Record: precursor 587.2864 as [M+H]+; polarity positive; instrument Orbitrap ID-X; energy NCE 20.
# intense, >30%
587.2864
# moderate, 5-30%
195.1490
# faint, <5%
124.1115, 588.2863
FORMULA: C33H38N4O6
FRAGMENTS: 195.1490 C11H19N2O+; 124.1115 C8H14N+
CLASS: Alkaloids and derivatives / Camptothecins
NP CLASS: Alkaloids / Tryptophan alkaloids
SMILES: c1(=O)c2c(cc3n1Cc1c-3nc3ccc(OC(=O)N4CCC(N5CCCCC5)CC4)cc3c1CC)C(O)(CC)C(=O)OC2
NAME: irinotecan
REPORTED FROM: Taiwanofungus camphoratus, Glycyrrhiza glabra
